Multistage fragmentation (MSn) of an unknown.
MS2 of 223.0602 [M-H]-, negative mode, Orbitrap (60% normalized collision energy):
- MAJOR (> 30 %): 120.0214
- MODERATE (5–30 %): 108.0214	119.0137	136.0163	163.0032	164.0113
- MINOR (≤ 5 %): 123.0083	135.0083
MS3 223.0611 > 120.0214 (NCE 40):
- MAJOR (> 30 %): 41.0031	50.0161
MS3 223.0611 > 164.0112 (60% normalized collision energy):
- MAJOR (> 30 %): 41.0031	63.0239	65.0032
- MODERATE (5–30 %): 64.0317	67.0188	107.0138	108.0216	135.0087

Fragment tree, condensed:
C11H11O5- -(C4H7O3)-> C7H4O2-
C11H11O5- -(C3H7O)-> C8H4O4-
Question: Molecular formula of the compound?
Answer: C11H12O5
Question: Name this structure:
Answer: 4,8-dihydroxy-6-methoxy-3-methyl-3,4-dihydro-1h-isochromen-1-one
Question: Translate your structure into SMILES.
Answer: COc1cc(O)c2c(c1)C(O)C(C)OC2=O
